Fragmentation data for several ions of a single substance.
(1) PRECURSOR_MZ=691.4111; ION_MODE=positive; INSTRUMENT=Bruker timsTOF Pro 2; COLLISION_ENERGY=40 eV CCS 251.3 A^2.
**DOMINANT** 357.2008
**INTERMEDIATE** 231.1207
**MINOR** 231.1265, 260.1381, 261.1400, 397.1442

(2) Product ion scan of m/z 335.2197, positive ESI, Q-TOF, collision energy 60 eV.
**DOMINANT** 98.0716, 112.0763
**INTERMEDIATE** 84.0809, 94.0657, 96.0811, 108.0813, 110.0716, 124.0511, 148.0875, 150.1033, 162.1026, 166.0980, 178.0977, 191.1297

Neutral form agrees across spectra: 334.2109 from 691.4111 as [2M+Na]+; 334.2124 from 335.2197 as [M+H]+.
Molecular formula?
C16H26N6O2
Q: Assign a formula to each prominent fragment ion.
from the [2M+Na]+ precursor, 357.2008 C16H26N6NaO2+; 260.1381 C12H19N3NaO2+
Can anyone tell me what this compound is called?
3-[(4-methyl-4H-1,2,4-triazol-3-yl)methyl]-1-{[3-(2-methylpropyl)-1,2,4-oxadiazol-5-yl]methyl}piperidin-3-ol
In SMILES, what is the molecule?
CC(C)Cc1noc(CN2CCCC(O)(Cc3nncn3C)C2)n1
